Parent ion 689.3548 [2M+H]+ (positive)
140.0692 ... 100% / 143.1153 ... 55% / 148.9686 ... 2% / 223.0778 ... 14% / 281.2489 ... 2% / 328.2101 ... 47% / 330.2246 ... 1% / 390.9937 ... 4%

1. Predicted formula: C19H24N2O4
2. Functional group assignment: carboxylic acid; amide; lactam; benzene ring; piperidine
3. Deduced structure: O=C(O)c1ccccc1C1CCN(C(=O)CN2CCCCC2=O)CC1
4. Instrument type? Bruker timsTOF Pro 2
5. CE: stepped 20/40/60 eV
6. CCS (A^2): 263.2
